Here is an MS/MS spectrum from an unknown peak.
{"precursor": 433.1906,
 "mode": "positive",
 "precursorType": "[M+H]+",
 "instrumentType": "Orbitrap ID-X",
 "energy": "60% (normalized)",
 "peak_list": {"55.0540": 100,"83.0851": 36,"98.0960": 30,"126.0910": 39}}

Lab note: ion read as [M+H]+, so M = 433.1906 - 1.0073 = 432.1833 Da.
Elemental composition C21H28N4O4S (+0.5 ppm, RDBE 10), picked from 86 formulas within 5 ppm.
Proposed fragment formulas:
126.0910 C7H12NO+, loss of C14H17N3O3S
98.0960 C6H12N+, loss of C15H17N3O4S
83.0851 C6H11+, loss of C15H18N4O4S
55.0540 C4H7+, loss of C17H22N4O4S
Assign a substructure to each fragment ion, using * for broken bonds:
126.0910 *C(=O)N1CCCCCC1
The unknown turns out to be 1-(5-{4-[(4-METHYLPIPERIDIN-1-YL)SULFONYL]PHENYL}-1,3,4-OXADIAZOLE-2-CARBONYL)AZEPANE; its formula is C21H28N4O4S and its SMILES is CC1CCN(S(=O)(=O)c2ccc(-c3nnc(C(=O)N4CCCCCC4)o3)cc2)CC1.
